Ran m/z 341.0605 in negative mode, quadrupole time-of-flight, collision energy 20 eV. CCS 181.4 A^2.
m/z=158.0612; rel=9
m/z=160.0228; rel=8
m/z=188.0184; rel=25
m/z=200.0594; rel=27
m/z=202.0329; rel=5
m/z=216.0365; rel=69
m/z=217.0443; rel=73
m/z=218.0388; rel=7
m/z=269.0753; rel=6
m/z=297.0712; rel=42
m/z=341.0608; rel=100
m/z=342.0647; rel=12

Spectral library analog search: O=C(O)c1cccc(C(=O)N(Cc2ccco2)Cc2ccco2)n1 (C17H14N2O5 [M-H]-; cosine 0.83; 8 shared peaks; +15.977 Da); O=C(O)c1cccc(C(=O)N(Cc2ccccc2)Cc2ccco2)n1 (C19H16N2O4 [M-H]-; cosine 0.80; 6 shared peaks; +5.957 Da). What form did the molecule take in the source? [M-H]-. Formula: C17H14N2O4S. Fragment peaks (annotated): 297.0712 C16H13N2O2S-; 217.0443 C11H9N2OS-; 216.0365 C11H8N2OS-. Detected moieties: carboxylic acid; amide; pyridine; furan; thiophene. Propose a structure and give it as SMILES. O=C(O)c1cccc(C(=O)N(Cc2ccco2)Cc2cccs2)n1. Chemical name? 6-{[(furan-2-yl)methyl][(thiophen-2-yl)methyl]carbamoyl}pyridine-2-carboxylic acid.
